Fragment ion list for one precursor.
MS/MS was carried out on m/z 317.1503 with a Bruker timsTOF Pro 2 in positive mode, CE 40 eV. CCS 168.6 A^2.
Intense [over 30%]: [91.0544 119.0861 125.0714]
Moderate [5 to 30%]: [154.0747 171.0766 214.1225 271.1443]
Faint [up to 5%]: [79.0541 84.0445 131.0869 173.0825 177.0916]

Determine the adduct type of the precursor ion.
[M+H]+
What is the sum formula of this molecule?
C17H20N2O4
Name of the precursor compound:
(1,3-dimethyl-2,6-dioxo-1,2,3,6-tetrahydropyrimidin-4-yl)methyl 2-methyl-2-phenylpropanoate
Structure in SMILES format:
Cn1c(COC(=O)C(C)(C)c2ccccc2)cc(=O)n(C)c1=O
